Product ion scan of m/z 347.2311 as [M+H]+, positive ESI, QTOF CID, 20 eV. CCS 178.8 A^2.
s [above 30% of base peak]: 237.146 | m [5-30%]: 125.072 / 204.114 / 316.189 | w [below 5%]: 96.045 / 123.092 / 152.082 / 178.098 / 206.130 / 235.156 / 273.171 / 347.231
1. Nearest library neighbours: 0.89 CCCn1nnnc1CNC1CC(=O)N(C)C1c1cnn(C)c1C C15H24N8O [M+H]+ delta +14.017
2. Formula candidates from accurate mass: C15H30F4N2O2 (-1.5 ppm), C16H26N8O (+2.5 ppm), C20H30N2O3 (-5.3 ppm), C15H30N4O5 (+6.4 ppm), C18H35ClN2S (+8.3 ppm); 17 CHNOPSFCl formulas within 10 ppm
3. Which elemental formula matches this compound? C16H26N8O
4. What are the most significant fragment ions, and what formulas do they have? 316.189 C15H22N7O+; 237.146 C10H17N6O+; 125.072 C6H9N2O+
5. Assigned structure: CCCn1nnnc1CNC1CC(=O)N(C)C1c1c(C)nn(C)c1C
